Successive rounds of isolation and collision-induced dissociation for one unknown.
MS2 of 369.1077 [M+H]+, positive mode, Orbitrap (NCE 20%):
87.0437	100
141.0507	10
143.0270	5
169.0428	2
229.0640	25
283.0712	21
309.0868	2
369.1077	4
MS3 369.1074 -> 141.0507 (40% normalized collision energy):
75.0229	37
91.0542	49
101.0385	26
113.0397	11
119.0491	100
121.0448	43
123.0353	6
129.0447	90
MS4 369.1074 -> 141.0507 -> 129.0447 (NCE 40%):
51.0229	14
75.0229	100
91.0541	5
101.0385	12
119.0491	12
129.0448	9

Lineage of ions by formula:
C17H19F2N2O3S+ -(C9H12N2O3S)-> C8H7F2+
FORMULA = C17H18F2N2O3S
SMILES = CC(c1cc(F)ccc1F)N(C)C(=O)c1cnc(C2(C)OCCO2)s1
